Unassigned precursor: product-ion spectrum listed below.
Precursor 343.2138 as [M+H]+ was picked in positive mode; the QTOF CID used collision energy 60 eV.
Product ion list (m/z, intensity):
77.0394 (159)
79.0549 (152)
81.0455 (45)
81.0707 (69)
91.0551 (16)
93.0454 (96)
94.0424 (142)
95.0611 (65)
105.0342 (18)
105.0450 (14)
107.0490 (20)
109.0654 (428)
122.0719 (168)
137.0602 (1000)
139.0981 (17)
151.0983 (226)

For [M+H]+ the neutral molecule weighs 343.2138 - 1.0073 = 342.2065.
Taking C19H26N4O2 from the 33 candidates at 10 ppm (+2.8 ppm error, RDBE 9).
Observed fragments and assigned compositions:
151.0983 C7H11N4+, loss of C12H16O2
137.0602 C8H9O2+, loss of C11H18N4
122.0719 C6H8N3+, loss of C13H19NO2
109.0654 C7H9O+, loss of C12H18N4O
77.0394 C6H5+, loss of C13H22N4O2; phenyl
Explained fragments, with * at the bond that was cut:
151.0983 *CNc1nccc(N(C)C)n1
137.0602 *Cc1ccc(OC)cc1O*
122.0719 *c1nccc(N(C)C)n1
109.0654 *c1ccc(OC)cc1*
Everything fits C1CCC(Oc2cc(OC)ccc2CNc2nccc(N(C)C)n2)C1, a C19H26N4O2 molecule.
